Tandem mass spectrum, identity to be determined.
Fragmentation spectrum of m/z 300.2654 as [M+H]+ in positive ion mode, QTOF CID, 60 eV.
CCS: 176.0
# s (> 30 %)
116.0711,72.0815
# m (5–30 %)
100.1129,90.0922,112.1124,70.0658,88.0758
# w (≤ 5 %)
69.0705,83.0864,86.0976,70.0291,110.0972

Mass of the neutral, [M+H]+ basis: 300.2654 - 1.0073 = 299.2581 Da
Candidate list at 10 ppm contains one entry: C16H33N3O2 (+2.8 ppm, RDBE 2).
Working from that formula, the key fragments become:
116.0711 C5H10NO2+, loss of C11H24N2
112.1124 C7H14N+, loss of C9H20N2O2
100.1129 C6H14N+, loss of C10H20N2O2
90.0922 C4H12NO+, loss of C12H22N2O
72.0815 C4H10N+, loss of C12H24N2O2
Record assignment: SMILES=CC(C)C(CNC(=O)N(C)C(C)CO)N1CCCCCC1; formula=C16H33N3O2
Stereoisomers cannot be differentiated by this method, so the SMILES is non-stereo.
